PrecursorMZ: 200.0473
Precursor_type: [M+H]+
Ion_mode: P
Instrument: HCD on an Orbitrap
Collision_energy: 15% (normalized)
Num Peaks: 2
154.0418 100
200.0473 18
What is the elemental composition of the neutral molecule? C9H10ClNO2. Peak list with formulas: 154.0418 C8H9ClN+. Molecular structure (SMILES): NC(Cc1ccccc1Cl)C(=O)O.
